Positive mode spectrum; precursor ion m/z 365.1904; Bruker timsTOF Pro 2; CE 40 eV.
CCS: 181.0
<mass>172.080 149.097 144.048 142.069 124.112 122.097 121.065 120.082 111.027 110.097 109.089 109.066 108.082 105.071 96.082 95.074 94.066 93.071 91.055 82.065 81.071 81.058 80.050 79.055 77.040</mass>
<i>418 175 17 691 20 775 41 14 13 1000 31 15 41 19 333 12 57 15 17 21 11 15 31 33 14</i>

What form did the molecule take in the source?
[M+H]+
Neutral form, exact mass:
364.1821
Possible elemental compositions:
C19H28N2O3S (+2.9 ppm), C17H25FN6S (-3.9 ppm), C11H24F4N6O3 (-4.1 ppm), C12H28F3N4O3P (-5.5 ppm); 55 CHNOPSFCl formulas within 10 ppm
Molecular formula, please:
C19H28N2O3S
Putative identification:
2-(3-methoxyphenyl)-2-methyl-N-{7-oxo-7lambda6-thia-1-azaspiro[4.5]decan-7-ylidene}propanamide
Report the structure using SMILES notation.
COc1cccc(C(C)(C)C(=O)N=S2(=O)CCCC3(CCCN3)C2)c1
